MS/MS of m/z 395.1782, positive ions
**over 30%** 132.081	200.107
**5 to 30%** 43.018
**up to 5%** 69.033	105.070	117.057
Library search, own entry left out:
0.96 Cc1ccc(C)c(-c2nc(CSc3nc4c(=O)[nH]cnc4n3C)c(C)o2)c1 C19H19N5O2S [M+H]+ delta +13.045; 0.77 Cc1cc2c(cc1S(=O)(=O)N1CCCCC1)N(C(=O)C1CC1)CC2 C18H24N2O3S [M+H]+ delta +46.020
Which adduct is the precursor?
[M+H]+
Which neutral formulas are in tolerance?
C23H26N2O2S (-1.5 ppm), C16H23FN8OS (+2.5 ppm), C17H31ClF4OS (-2.8 ppm), C10H25F3N8O3S (-3.3 ppm); 53 CHNOPSFCl formulas within 5 ppm
Which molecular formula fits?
C23H26N2O2S
Determine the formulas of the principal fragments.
200.107 C13H14NO+; 132.081 C9H10N+; 43.018 C2H3O+
Which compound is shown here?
iCRT3
Structure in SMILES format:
CCc1ccc(-c2nc(CSCC(=O)NCCc3ccccc3)c(C)o2)cc1
Instrument:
Orbitrap ID-X
Which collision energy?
NCE 60%
